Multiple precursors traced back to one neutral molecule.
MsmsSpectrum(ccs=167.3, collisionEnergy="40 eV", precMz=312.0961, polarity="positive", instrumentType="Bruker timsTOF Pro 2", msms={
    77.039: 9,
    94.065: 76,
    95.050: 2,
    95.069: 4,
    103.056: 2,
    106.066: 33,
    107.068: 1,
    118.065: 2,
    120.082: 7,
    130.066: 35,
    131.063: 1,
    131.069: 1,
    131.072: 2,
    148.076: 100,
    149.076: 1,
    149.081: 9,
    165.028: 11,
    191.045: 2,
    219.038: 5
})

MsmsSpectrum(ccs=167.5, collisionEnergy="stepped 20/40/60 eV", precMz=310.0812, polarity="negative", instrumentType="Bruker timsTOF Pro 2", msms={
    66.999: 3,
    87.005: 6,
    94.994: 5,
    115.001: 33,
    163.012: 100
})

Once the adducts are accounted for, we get 311.0888 from 312.0961 as [M+H]+, 311.0885 from 310.0812 as [M-H]-.
1. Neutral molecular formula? C14H12F3N3O2
2. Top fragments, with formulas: from the [M+H]+ precursor, 165.028 C5H4F3N2O+; 130.066 C9H8N+; 106.066 C7H8N+; 94.065 C6H8N+; 77.039 C6H5+
3. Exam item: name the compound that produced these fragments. 3-[6-oxo-3-(trifluoromethyl)-1,6-dihydropyridazin-1-yl]-N-phenylpropanamide
4. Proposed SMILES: O=C(CCn1nc(C(F)(F)F)ccc1=O)Nc1ccccc1
